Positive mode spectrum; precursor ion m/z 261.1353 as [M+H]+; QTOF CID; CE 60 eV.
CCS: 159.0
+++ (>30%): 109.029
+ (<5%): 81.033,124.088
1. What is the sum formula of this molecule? C13H16N4O2
2. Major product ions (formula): 109.029 C6H5O2+, 81.033 C5H5O+
3. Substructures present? amide; furan
4. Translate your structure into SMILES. O=C(c1ccoc1C)N1CCn2c(CC)nnc2C1
